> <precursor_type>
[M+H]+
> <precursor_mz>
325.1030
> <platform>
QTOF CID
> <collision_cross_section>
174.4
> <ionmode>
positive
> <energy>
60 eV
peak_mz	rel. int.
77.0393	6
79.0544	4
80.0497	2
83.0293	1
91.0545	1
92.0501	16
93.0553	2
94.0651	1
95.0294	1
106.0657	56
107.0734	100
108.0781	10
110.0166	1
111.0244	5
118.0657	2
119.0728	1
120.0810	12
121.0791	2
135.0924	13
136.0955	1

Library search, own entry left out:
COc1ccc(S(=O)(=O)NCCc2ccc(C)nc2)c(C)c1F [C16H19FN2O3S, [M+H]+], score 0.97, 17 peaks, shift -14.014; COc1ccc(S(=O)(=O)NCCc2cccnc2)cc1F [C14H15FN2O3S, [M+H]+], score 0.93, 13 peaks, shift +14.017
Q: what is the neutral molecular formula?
C15H17FN2O3S
Formula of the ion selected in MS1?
C15H18FN2O3S+
Fragment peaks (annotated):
120.0810 C8H10N+, 111.0244 C6H4FO+, 107.0734 C7H9N+
Any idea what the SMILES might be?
COc1cc(S(=O)(=O)NCCc2ccc(C)nc2)ccc1F
